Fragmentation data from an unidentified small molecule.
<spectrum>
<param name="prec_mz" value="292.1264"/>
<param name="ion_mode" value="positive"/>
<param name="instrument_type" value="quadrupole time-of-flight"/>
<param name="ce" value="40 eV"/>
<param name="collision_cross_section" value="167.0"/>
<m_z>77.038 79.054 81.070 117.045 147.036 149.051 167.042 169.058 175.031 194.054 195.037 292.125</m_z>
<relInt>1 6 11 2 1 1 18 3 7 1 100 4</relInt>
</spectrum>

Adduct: [M+H]+
Neutral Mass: 291.1183
Precursor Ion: C15H16F2N3O+
Fragments: 195.037 C9H5F2N2O+, 167.042 C8H5F2N2+, 81.070 C6H9+
Formula: C15H15F2N3O
Rdbe: 9
Smiles: O=C(c1ccc2[nH]c(C(F)F)nc2c1)N1CC2CCC2C1
